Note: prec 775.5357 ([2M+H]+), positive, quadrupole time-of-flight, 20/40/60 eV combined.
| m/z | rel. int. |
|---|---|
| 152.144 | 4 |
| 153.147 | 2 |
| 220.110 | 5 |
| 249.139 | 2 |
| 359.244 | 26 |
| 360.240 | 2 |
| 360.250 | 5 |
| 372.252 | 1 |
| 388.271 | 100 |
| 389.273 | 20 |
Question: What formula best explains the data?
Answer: C21H33N5O2
Question: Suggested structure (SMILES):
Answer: CC1(C)CNC1C1CCN(C(=O)c2cc3n(n2)CC2(CCNCC2)OC3)CC1
